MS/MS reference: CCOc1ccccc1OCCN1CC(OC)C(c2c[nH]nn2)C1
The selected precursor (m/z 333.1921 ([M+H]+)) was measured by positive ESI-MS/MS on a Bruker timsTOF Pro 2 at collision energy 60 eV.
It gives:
peak_list = [(77.0383,19),(80.0495,100),(91.0547,20),(92.0501,18),(94.0655,26),(107.0610,39),(126.0669,33),(135.0669,53)]
CCS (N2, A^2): 175.7
